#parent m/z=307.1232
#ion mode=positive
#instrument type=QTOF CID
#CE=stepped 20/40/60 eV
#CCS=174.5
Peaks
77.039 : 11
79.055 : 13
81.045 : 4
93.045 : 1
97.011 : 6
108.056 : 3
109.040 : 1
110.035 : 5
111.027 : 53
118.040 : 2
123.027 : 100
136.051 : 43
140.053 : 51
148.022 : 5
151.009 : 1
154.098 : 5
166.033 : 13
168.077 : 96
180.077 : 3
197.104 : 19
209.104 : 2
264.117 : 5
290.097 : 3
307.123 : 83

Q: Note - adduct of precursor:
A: [M+H]+
Q: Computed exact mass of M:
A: 306.1150
Q: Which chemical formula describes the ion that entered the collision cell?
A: C14H19N4O2S+
Q: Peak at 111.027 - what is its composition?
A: C6H7S+
Q: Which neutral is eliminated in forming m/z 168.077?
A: C7H9NS
Q: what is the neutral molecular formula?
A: C14H18N4O2S
Q: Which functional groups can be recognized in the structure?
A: methoxy; urea; thiophene; pyrazole
Q: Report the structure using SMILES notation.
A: COCCn1ccc(NC(=O)N2CCc3sccc3C2)n1
